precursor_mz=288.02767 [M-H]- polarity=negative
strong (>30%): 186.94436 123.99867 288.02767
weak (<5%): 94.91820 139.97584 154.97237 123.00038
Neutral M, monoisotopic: 289.0360
Possible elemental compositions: C15H6F3NO2 (-0.4 ppm), C11H12ClNO6 (-1.3 ppm), C10H12FN3O2S2 (-1.9 ppm), C12H13ClFNO2S (+3.4 ppm), C11H16NO2PS2 (-3.7 ppm); 27 CHNOPSFCl formulas within 5 ppm
Suggest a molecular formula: C11H16NO2PS2
2D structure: COc1ccc(P(=S)(S)N2CCOCC2)cc1
Instrument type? Orbitrap ID-X, MSn scans merged into one pseudo-MS2
Which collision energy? NCE 20/40/45/60 merged
